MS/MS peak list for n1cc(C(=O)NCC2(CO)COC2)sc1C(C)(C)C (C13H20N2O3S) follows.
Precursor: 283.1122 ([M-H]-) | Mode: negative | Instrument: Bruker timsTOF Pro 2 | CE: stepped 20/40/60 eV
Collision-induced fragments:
    283.112:100
    253.101:14
    142.051:67
    140.054:24
    112.040:27
    94.031:8
    85.030:4
CCS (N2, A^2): 183.6
